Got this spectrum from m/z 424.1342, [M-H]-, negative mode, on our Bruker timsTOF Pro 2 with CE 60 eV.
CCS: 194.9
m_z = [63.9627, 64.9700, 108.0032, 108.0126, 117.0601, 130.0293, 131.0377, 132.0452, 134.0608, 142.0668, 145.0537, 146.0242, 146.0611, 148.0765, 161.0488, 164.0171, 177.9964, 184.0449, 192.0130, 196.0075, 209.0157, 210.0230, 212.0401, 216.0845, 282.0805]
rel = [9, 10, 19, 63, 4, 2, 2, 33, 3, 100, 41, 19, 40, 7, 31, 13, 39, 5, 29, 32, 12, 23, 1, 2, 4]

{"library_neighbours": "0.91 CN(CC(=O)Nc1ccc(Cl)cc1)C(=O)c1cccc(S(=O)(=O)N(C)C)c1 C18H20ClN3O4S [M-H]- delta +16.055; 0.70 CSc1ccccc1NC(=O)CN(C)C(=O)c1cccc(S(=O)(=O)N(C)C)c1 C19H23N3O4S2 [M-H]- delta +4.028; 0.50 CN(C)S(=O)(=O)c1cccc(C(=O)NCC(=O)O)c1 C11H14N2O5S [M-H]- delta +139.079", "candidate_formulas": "C22H23N3O4S (+1.3 ppm), C15H26ClFN5O4P (+4.7 ppm), C11H24F4N7O2PS (+6.8 ppm), C11H27Cl2F2N9S (-9.5 ppm); 188 CHNOPSFCl formulas within 10 ppm", "formula": "C22H23N3O4S", "precursor_ion": "C22H22N3O4S-", "fragments": "177.9964 C8H4NO2S-; 146.0611 C9H8NO-; 145.0537 C9H7NO-; 142.0668 C10H8N-; 108.0126 C2H6NO2S-", "rdbe": "13", "smiles": "CN(CC(=O)Nc1cccc2ccccc12)C(=O)c1cccc(S(=O)(=O)N(C)C)c1"}
